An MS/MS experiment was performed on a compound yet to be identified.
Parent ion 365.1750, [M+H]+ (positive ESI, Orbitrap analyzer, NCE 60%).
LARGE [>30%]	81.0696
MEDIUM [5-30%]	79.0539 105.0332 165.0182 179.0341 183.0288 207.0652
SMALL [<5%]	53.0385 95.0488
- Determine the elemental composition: C23H24O4
- Structural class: Benzophenones
- Compound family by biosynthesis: Polyketides > Phloroglucinols
- Known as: Clusiacyclol A
- Give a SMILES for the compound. CC12CCC3C1C(c1c(cc(O)c(C(=O)c4ccccc4)c1O)O2)C3(C)C
- Organisms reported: Clusia multiflora
